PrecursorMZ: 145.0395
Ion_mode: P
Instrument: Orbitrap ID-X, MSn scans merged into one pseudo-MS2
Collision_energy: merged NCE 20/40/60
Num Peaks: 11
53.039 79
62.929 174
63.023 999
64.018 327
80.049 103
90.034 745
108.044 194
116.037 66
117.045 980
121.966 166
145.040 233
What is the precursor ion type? [M+H-H2O]+
Monoisotopic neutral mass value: 162.0429
Possible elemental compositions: C8H6N2O2 (-0.9 ppm)
Molecular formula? C8H6N2O2
What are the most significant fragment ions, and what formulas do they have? 117.045 C7H5N2+; 116.037 C7H4N2+
Anyone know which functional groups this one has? carboxylic acid, pyridine
Canonical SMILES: O=C(O)c1c[nH]c2cccnc12
